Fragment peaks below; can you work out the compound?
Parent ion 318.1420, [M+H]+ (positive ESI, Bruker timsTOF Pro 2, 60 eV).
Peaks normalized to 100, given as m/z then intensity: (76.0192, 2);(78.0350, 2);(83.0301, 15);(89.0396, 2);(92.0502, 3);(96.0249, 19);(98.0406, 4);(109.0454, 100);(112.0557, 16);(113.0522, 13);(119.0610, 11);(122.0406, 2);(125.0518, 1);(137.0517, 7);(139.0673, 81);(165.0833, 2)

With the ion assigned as [M+H]+, the free molecule has mass 318.1420 - 1.0073 = 317.1347.
38 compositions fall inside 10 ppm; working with C17H17F2N3O (+2.4 ppm; RDBE 10).
How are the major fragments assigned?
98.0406 C5H5FN+, loss of C12H13FN2O
96.0249 C5H3FN+, loss of C12H15FN2O
Structure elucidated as O=C(Cc1ccccc1F)N1CCN(c2ncccc2F)CC1; its formula is C17H17F2N3O.
